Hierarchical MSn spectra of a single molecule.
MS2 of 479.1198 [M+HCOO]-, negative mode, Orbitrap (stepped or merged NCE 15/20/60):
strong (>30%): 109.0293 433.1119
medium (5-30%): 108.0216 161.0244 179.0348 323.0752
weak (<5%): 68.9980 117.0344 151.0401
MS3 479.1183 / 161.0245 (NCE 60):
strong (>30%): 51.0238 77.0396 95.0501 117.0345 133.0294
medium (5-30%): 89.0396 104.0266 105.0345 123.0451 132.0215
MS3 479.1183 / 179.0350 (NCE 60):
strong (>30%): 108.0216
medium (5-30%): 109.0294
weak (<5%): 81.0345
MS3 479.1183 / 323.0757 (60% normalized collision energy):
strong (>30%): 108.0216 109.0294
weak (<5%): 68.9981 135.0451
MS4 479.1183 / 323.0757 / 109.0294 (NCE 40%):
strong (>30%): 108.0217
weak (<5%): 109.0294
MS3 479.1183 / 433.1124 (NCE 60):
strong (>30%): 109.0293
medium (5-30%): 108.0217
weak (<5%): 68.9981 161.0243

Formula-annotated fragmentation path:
C22H23O12-, minus C13H18O9 gives C9H5O3-
C22H23O12-, minus C13H16O8 gives C9H7O4-
C22H23O12-, minus C7H8O4 gives C15H15O8-, minus C9H10O6 gives C6H5O2-
C22H23O12-, minus CH2O2 gives C21H21O10-
Elemental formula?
C21H22O10
Likely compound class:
Saccharolipids
SMILES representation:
O=C1C=CC(O)(C=CC(=O)OCC2OC(Oc3ccc(O)cc3)C(O)C(O)C2O)C=C1
Compound:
Robustaside D
